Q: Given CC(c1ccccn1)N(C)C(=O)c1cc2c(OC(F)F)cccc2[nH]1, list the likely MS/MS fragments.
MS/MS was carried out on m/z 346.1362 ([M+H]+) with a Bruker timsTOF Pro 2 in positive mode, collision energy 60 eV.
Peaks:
78.0339 = 23; 80.0495 = 9; 105.0333 = 6; 106.0655 = 100; 116.0497 = 6; 155.0310 = 28;
182.0415 = 9; 210.0365 = 8
